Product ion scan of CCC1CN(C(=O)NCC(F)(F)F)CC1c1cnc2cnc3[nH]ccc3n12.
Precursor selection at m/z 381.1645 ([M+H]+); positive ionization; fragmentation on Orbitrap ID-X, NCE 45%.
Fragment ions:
159.0667; 3 | 171.0667; 6 | 185.0825; 10 | 213.1138; 17 | 227.1295; 7 | 256.1560; 100 | 381.1645; 3
